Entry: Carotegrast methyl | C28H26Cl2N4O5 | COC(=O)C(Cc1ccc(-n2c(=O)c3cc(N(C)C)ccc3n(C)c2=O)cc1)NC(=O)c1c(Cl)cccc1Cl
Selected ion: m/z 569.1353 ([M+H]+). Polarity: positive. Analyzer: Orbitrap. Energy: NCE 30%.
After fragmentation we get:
strong (>30%): 172.956
medium (5-30%): 509.114
